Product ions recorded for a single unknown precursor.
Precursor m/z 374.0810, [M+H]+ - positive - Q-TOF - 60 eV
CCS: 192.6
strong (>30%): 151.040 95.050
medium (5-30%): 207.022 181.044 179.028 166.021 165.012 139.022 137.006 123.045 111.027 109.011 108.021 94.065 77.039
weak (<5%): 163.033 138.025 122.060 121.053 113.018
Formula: C17H15N3O5S
Smiles: COc1ccc(C(=O)Nc2nc(-c3cc(C(N)=O)oc3C)cs2)c(O)c1
Name: 4-[2-(2-hydroxy-4-methoxybenzamido)-1,3-thiazol-4-yl]-5-methylfuran-2-carboxamide
